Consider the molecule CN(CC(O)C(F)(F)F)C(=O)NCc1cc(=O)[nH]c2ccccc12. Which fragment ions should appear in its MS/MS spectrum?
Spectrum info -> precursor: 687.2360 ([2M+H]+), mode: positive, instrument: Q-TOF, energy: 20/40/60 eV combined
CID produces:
144.064 (I=22)
201.066 (I=24)
344.121 (I=100)
Ion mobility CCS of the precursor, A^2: 242.2
